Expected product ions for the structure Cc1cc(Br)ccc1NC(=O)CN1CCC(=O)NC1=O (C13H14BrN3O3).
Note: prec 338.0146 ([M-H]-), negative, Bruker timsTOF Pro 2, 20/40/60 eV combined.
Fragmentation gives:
78.9179 0.08 "Br-"
109.0658 0.08
114.0568 0.12 "C5H8NO2-"
222.9849 0.07
242.0024 0.25
266.9777 1.00 "C10H8BrN2O2-"
267.9860 0.09 "C10H9BrN2O2-"
295.0100 0.60 "C12H12BrN2O2-"
338.0128 0.24 "C13H13BrN3O3-"
Ion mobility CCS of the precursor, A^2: 181.2
